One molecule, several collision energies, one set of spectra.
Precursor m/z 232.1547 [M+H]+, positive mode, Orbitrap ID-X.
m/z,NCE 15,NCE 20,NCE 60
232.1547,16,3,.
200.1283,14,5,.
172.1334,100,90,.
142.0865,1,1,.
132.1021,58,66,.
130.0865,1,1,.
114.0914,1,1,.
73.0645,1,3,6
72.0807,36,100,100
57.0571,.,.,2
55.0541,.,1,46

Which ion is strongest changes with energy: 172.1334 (C9H18NO2+) at the low end, 72.0807 (C4H10N+) at the high end.
Fragments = 200.1283 C10H18NO3+; 172.1334 C9H18NO2+; 132.1021 C6H14NO2+; 72.0807 C4H10N+; 55.0541 C4H7+
Formula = C11H21NO4
Class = Carboxylic acids and derivatives / Amino acids, peptides, and analogues
Smiles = COC(=O)C(NC(=O)C(O)C(C)C)C(C)C
